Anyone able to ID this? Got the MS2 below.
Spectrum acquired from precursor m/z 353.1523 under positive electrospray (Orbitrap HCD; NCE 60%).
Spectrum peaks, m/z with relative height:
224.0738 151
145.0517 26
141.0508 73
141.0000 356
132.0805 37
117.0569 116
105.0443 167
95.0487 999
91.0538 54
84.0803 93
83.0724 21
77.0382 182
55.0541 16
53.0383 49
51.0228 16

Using [M+H]+, the arithmetic 353.1523 - 1.0073 gives 352.1450 Da for M.
The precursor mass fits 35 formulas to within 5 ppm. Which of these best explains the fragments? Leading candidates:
C11H25N6O3PS +1.1 ppm, 97%
C17H24N2O4S -1.9 ppm, 97%
C10H21FN8O3S +2.5 ppm, 97%
C15H18F2N6O2 -2.6 ppm, 85%
C10H24N8O2S2 -3.8 ppm, 85%
Fragment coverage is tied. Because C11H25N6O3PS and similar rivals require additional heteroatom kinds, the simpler C17H24N2O4S is chosen (-1.9 ppm; RDBE 7).
Taking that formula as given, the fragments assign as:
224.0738 C11H14NO2S+, loss of C6H11NO2
141.0000 C6H5O2S+, loss of C11H20N2O2
132.0805 C9H10N+, loss of C8H15NO4S
105.0443 C6H5N2+, loss of C11H20O4S
95.0487 C6H7O+, loss of C11H18N2O3S
84.0803 C5H10N+, loss of C12H15NO4S; tetrahydropyridinium (piperidine type)
77.0382 C6H5+, loss of C11H20N2O4S; phenyl
53.0383 C4H5+, loss of C13H20N2O4S
It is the C17H24N2O4S compound drawn as C1CCCC(C(=O)NCC2CCCO2)N1S(=O)(=O)c1ccccc1.
